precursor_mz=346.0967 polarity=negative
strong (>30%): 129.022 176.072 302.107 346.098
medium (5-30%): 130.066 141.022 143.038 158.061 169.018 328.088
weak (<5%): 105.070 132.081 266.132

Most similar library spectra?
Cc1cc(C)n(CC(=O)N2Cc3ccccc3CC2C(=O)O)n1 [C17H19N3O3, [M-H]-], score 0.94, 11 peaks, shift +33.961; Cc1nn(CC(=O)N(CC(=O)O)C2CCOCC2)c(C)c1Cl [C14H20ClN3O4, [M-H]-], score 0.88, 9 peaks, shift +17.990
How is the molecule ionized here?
[M-H]-
Neutral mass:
347.1037
Which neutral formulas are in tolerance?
C17H18ClN3O3 (+0.9 ppm), C13H16F3N5OS (+3.5 ppm), C16H23Cl2NO3 (-4.4 ppm), C23H13N3O (-5.4 ppm), C17H21Cl2F2N (+5.9 ppm); 81 CHNOPSFCl formulas within 10 ppm
Suggest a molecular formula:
C17H18ClN3O3
Elucidated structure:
Cc1nn(CC(=O)N2Cc3ccccc3CC2C(=O)O)c(C)c1Cl
What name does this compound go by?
2-[2-(4-chloro-3,5-dimethyl-1H-pyrazol-1-yl)acetyl]-1,2,3,4-tetrahydroisoquinoline-3-carboxylic acid
Instrument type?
Bruker timsTOF Pro 2
Collision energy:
20/40/60 eV combined
CCS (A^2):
185.2
